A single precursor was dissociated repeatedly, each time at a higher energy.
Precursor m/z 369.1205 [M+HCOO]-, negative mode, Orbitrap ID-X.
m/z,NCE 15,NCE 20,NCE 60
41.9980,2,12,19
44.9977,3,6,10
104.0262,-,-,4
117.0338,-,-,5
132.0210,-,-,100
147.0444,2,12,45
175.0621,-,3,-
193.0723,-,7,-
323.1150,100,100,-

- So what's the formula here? C17H16N4O3
- Name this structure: 7-methoxy-N-[1-(pyrazin-2-yl)azetidin-3-yl]-1-benzofuran-2-carboxamide
- Putative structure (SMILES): c1(C(=O)NC2CN(c3cnccn3)C2)cc2cccc(OC)c2o1
